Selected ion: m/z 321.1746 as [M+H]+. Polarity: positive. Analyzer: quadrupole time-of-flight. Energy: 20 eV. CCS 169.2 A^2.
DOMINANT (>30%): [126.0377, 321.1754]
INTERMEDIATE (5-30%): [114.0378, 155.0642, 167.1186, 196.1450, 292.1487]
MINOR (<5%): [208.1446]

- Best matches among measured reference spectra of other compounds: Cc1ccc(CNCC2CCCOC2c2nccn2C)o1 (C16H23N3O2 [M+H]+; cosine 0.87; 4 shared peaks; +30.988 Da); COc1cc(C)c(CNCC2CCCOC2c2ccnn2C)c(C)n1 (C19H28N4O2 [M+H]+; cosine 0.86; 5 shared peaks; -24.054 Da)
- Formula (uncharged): C16H24N4OS
- Precursor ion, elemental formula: C16H25N4OS+
- Neutral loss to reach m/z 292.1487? CH3N
- Structure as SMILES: CCn1nccc1C1OCCC1CNCc1sc(C)nc1C
